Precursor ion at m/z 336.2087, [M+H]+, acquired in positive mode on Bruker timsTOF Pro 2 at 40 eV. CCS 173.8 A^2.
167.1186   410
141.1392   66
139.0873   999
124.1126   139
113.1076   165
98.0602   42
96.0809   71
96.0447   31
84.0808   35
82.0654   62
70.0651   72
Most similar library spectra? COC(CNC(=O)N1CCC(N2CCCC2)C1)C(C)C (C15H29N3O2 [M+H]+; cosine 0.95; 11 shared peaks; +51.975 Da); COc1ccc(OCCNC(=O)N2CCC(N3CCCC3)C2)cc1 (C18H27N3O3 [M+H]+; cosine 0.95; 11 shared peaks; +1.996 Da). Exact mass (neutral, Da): 335.2009. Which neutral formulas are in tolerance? C20H30ClNO (-0.5 ppm), C18H26FN3O2 (+1.5 ppm), C15H27F2N3O3 (-1.9 ppm), C8H24F3N9O2 (+2.7 ppm), C15H30FN3O2S (-8.5 ppm); 20 CHNOPSFCl formulas within 10 ppm. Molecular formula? C18H26FN3O2. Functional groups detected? tertiary amine; urea; benzene ring; pyrrolidine; aryl fluoride. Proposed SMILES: CC(CNC(=O)N1CCC(N2CCCC2)C1)Oc1ccccc1F.
